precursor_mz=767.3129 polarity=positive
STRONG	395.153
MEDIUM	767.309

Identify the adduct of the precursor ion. [2M+Na]+. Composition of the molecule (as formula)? C19H24N4O2S. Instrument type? Bruker timsTOF Pro 2. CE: 20 eV. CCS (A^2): 285.1.
